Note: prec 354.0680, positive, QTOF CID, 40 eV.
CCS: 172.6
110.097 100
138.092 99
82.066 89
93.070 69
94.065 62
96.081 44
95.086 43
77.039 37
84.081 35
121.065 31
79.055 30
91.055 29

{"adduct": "[M+H]+", "neutral_mass": "353.0601", "formula": "C15H16ClN3O3S", "precursor_ion": "C15H17ClN3O3S+", "smiles": "N#Cc1c(Cl)cccc1S(=O)(=O)NC1CCC(=O)NC12CCC2"}
